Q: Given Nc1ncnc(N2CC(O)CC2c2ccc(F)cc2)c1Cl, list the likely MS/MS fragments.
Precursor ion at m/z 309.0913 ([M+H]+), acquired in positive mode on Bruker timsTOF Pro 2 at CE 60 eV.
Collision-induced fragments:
Ion m/z:
87.996 95.048 115.007 123.067 127.055 129.010 130.017 143.001 146.054 158.039 184.057 185.065 187.039 210.059 211.067
Height:
15.0 25.5 16.7 11.0 31.1 100.0 17.5 17.4 58.6 35.8 21.7 14.5 7.2 16.0 11.5
Ion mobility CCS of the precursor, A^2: 168.3
